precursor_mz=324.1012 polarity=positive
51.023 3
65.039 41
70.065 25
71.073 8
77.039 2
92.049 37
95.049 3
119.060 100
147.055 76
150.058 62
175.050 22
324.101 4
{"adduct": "[M+H]+", "neutral_mass": "323.0940", "formula": "C14H17N3O4S", "smiles": "CS(=O)(=O)C1CCN(C(=O)Cn2c(=O)[nH]c3ccccc32)C1", "instrument": "Orbitrap ID-X, MSn scans merged into one pseudo-MS2", "collision_energy": "merged NCE 20/30/40/60"}
